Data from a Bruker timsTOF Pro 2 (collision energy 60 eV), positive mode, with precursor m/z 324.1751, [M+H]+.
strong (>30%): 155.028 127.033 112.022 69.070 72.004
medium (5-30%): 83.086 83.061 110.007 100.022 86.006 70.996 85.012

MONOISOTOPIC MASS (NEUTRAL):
323.1667
Top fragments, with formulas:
155.028 C6H7N2OS+; 127.033 C5H7N2S+; 112.022 C5H6NS+
Give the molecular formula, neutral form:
C16H25N3O2S
Which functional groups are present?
amide; thiazole
SMILES:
Cc1nc(CNC(=O)CC2CCCC(C)(C)C2)sc1C(N)=O
